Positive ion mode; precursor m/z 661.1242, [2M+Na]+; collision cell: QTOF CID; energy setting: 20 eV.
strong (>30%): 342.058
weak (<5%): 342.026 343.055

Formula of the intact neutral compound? C16H14FNO3S. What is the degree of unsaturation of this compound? 10.
